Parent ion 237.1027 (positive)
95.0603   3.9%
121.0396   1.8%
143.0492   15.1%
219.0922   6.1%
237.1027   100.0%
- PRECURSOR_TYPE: [M+H]+
- Which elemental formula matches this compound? C15H12N2O
- What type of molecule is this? Organoheterocyclic compounds > Imidazopyridines > Imidazopyridinones
- Groups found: benzene ring
- SMILES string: O=C1N=C2C=CC=CN2C12Cc1ccccc1C2
- Instrument: Orbitrap ID-X
- Energy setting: NCE 20%
